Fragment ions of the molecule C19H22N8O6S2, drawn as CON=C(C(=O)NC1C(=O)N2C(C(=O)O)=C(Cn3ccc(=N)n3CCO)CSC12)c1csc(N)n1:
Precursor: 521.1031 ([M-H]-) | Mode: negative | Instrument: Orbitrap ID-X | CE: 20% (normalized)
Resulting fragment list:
>30% at m/z 239.023; 195.033.
5-30% at m/z 319.019; 316.049; 282.995; 208.005; 126.066 [C5H8N3O-]; 123.997 [C4H2N3S-]; 108.056 [C5H6N3-].
<5% at m/z 266.034; 237.080; 168.011 [C7H6NO2S-].
